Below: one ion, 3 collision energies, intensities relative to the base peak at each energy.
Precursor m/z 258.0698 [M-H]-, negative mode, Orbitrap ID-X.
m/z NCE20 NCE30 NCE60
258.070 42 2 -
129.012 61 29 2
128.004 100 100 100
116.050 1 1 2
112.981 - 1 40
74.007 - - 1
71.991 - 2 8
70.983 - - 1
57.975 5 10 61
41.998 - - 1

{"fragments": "129.012 C4H5N2OS-; 128.004 C4H4N2OS-; 112.981 C3HN2OS-; 57.975 CNS-", "formula": "C13H13N3OS", "smiles": "CN1C(=O)C(Cc2c[nH]c3ccccc23)NC1=S", "name": "Necrostatin-1"}
